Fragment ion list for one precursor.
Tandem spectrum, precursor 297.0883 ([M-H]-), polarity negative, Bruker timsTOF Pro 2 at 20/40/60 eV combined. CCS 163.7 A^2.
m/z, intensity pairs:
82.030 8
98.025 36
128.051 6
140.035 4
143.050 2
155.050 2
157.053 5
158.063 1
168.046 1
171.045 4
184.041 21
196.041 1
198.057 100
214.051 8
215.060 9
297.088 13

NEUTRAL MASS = 298.0954
FORMULA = C16H14N2O4
SMILES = Cc1cc(OCC(=O)Nc2ccc(O)c3ccccc23)no1
